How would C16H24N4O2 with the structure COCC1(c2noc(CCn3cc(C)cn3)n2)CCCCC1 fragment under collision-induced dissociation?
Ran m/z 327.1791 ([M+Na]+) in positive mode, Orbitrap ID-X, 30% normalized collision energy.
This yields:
S > 30 %: 119.0213 [C4H4N2NaO+]; 245.1260 [C12H18N2NaO2+]; 247.0630; 327.1792 [C16H24N4NaO2+]
M 5–30 %: 159.0522 [C7H8N2NaO+]
